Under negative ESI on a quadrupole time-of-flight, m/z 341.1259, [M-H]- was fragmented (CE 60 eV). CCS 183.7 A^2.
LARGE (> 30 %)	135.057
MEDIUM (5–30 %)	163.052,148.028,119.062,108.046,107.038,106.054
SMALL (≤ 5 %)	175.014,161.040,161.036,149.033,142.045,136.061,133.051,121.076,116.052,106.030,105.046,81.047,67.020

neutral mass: 342.1328
candidate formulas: C17H18N4O4 (+1.1 ppm), C17H26O3S2 (+2.5 ppm), C10H15FN10O3 (+5.6 ppm), C15H17F3N4O2 (+8.2 ppm), C20H20ClFN2 (+9.6 ppm); 66 CHNOPSFCl formulas within 10 ppm
formula: C17H18N4O4
fragments: 163.052 C8H7N2O2-, 148.028 C7H4N2O2-, 135.057 C7H7N2O-, 119.062 C7H7N2-, 108.046 C6H6NO-, 106.054 C6H6N2-, 81.047 C4H5N2-
groups: amide; benzene ring; pyrazole
smiles: c1cc(C2OCCC2C(=O)Nc2ccc3oc(=O)n(C)c3c2)n(C)n1
